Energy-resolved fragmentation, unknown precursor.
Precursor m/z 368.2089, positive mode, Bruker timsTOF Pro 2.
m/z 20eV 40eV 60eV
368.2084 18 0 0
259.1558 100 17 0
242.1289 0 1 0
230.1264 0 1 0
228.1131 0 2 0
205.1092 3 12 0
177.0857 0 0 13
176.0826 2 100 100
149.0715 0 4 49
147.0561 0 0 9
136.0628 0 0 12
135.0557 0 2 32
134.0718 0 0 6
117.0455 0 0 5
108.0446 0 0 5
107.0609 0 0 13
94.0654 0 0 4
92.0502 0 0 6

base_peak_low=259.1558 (C14H19N4O+); base_peak_high=176.0826 (C9H10N3O+)
Q: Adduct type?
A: [M+H]+
Q: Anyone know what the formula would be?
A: C20H25N5O2
Q: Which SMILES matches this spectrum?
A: Cc1cccnc1OC1CCN(Cc2nc(N)c3c(C)c(C)oc3n2)CC1
Q: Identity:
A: 5,6-dimethyl-2-({4-[(3-methylpyridin-2-yl)oxy]piperidin-1-yl}methyl)furo[2,3-d]pyrimidin-4-amine
